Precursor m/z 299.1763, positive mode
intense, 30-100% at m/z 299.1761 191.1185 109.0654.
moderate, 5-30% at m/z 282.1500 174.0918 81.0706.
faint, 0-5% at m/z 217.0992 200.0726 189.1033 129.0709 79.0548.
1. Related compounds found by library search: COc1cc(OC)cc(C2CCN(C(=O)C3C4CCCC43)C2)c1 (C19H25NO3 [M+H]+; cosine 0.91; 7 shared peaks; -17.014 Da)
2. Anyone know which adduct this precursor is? [M+H]+
3. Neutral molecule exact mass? 298.1681
4. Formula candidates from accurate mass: C12H28Cl2N4 (-0.3 ppm), C18H22N2O2 (+3.0 ppm), C11H19FN8O (+8.2 ppm), C11H27FN4S2 (+9.7 ppm); 24 CHNOPSFCl formulas within 10 ppm
5. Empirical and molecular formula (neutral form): C18H22N2O2
6. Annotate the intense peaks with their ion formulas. 282.1500 C18H20NO2+, 191.1185 C11H15N2O+, 174.0918 C11H12NO+, 109.0654 C7H9O+, 81.0706 C6H9+
7. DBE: 9
8. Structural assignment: NC(=O)C1CN(C(=O)C2C3CCCC32)CC1c1ccccc1
9. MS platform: Bruker timsTOF Pro 2
10. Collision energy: 20 eV
11. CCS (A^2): 174.5
